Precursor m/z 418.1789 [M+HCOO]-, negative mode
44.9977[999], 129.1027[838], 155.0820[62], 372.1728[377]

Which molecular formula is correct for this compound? C20H24FN3O3. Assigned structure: CCCNC(=O)C(C)NC(=O)NCc1cccc(Oc2ccccc2F)c1. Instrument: Orbitrap ID-X. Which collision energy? 20% (normalized).
